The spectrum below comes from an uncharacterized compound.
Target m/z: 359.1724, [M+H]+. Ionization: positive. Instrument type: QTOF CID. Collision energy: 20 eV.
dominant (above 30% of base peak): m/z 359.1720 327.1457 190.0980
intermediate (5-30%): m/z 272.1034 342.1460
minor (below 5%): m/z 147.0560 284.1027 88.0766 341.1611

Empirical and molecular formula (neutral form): C18H22N4O4
Please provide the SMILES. C(COC)N1CC(C(=O)N(C)Cc2nc3ccccc3c(=O)[nH]2)CC1=O
